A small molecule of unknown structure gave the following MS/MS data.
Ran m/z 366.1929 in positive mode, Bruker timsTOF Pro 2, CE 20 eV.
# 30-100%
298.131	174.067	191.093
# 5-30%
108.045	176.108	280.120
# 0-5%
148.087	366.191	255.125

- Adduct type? [M+H]+
- Mass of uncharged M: 365.1852
- State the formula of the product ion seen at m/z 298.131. C15H16N5O2+
- Elemental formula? C20H23N5O2
- Total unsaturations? 12
- Which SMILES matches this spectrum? Cc1cc(C)n2ncc(C(=O)NCc3cccnc3OC3CCCC3)c2n1
